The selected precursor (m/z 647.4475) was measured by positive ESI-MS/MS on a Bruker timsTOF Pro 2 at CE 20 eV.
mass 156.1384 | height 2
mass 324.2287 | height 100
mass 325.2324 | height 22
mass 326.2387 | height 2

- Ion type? [2M+H]+
- State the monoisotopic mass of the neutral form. 323.2209
- Predicted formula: C17H29N3O3
- Identify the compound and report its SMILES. CC(=O)N1CCC(NC(=O)NC2(CO)CC3CCC2CC3)CC1
